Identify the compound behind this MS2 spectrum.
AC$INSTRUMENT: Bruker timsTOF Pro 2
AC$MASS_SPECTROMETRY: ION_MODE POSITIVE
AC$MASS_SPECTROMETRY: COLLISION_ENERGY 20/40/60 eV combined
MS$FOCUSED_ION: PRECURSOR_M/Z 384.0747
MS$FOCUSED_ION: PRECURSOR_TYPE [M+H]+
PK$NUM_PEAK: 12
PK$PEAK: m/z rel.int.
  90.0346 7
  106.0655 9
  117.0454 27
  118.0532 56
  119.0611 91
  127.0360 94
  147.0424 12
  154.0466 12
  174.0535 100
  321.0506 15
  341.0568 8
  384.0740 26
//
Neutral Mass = 383.0664
Precursor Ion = C15H13F3N5O2S+
Fragments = 174.0535 C8H7F3N+; 154.0466 C8H6F2N+; 147.0424 C7H6F3+
Formula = C15H12F3N5O2S
Name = N-[4-methyl-3-(trifluoromethyl)phenyl]-3-(1H-1,2,3,4-tetrazol-1-yl)benzene-1-sulfonamide
Smiles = Cc1ccc(NS(=O)(=O)c2cccc(-n3cnnn3)c2)cc1C(F)(F)F
